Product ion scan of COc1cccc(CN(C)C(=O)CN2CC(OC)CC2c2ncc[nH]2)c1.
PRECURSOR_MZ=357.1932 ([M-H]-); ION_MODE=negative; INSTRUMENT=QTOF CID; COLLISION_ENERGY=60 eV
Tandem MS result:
(67.030, 0.06) (C3H3N2-)
(92.026, 0.07) (C4H2N3-)
(93.046, 0.17) (C5H5N2-)
(94.030, 0.08) (C5H4NO-)
(106.041, 0.16) (C5H4N3-)
(107.049, 0.06)
(107.060, 0.07) (C6H7N2-)
(117.046, 0.48) (C7H5N2-)
(119.062, 0.80) (C7H7N2-)
(121.040, 0.08) (C6H5N2O-)
(132.057, 0.05) (C7H6N3-)
(134.036, 0.08) (C6H4N3O-)
(144.056, 1.00) (C8H6N3-)
(146.072, 0.26) (C8H8N3-)
(174.066, 0.06)
CCS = 181.5
